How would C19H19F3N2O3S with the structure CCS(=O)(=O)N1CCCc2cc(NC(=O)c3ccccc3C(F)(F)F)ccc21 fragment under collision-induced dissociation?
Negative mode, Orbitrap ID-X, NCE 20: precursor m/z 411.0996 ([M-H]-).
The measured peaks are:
>30% at m/z 93.0009 [C2H5O2S-].
5-30% at m/z 63.9619 [O2S-]	317.0908 [C17H12F3N2O-].
